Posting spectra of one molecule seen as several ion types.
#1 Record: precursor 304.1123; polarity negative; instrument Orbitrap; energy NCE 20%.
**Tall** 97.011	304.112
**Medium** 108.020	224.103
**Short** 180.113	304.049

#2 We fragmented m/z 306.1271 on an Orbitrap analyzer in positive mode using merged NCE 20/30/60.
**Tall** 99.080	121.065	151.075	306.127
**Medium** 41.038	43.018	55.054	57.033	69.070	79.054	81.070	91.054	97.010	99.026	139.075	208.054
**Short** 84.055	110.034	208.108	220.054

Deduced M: 305.1196 from 304.1123 as [M-H]-; 305.1198 from 306.1271 as [M+H]+.
What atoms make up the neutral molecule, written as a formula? C15H19N3O2S
Interpreted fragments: from the [M+H]+ precursor, 208.054 C9H10N3OS+; 99.080 C6H11O+; 97.010 C5H5S+; 81.070 C6H9+; 69.070 C5H9+
Give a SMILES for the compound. O=C(Cc1cccs1)Nc1cnn(CC2CCOCC2)c1
